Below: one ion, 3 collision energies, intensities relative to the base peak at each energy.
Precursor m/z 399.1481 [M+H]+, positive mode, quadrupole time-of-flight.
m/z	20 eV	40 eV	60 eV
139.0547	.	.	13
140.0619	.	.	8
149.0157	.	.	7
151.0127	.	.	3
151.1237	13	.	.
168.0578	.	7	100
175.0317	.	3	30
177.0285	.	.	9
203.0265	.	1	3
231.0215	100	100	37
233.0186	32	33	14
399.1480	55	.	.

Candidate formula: C22H23ClN2O3. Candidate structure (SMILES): O=C(c1ccc(Oc2cccc(Cl)c2)cc1)N1CCC(N2CCCC2=O)CC1.
